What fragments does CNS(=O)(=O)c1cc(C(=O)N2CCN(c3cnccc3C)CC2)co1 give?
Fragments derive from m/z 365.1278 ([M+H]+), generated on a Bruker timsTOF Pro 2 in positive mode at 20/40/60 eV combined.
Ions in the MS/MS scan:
BIG PEAKS, > 30 %: m/z 365.1290 [C16H21N4O4S+] 188.0019 [C6H6NO4S+]
MID-SIZE PEAKS, 5–30 %: m/z 83.0136 121.0765 [C7H9N2+]
SMALL PEAKS, ≤ 5 %: m/z 257.0596 [C10H13N2O4S+] 96.0448 [C5H6NO+] 135.0922 [C8H11N2+] 176.1191 [C10H14N3+] 322.0865 [C14H16N3O4S+]
Ion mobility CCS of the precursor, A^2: 173.6
